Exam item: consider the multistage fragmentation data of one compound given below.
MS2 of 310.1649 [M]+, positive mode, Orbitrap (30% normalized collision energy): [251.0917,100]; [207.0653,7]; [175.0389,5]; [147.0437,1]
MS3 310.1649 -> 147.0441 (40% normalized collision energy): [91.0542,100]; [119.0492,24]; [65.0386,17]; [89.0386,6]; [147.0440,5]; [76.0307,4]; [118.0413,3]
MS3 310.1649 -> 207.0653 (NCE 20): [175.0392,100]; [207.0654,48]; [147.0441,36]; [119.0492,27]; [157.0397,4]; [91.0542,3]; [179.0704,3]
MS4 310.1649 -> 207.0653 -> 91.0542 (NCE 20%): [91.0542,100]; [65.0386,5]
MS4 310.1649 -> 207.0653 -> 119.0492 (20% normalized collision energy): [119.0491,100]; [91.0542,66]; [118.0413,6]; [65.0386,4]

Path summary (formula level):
C16H24NO5+ -(C7H17NO3)-> C9H7O2+
C16H24NO5+ -(C5H13NO)-> C11H11O4+ -(C4H4O4)-> C7H7+
C16H24NO5+ -(C5H13NO)-> C11H11O4+ -(C3H4O3)-> C8H7O+
1. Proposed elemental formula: C16H24NO5+
2. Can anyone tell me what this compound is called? sinapine iodide
3. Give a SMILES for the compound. COc1cc(C=CC(=O)OCC[N+](C)(C)C)cc(OC)c1O
4. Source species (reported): Arabidopsis thaliana, Brassica napus, Isatis quadrialata, among others
